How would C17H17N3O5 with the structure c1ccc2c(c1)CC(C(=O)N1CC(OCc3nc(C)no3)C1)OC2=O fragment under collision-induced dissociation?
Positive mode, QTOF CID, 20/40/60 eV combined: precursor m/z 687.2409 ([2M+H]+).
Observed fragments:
- 95.062 (32) "C5H7N2+"
- 119.050 (104) "C8H7O+"
- 147.044 (106) "C9H7O2+"
- 179.074 (32)
- 344.125 (1000) "C17H18N3O5+"
